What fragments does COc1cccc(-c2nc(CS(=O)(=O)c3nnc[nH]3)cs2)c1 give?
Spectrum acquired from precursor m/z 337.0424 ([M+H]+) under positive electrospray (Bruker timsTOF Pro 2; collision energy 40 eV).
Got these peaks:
70.996 <35>; 107.049 <2>; 134.060 <56>; 160.076 <3>; 177.038 <3>; 189.024 <3>; 204.048 <100>; 220.043 <2>
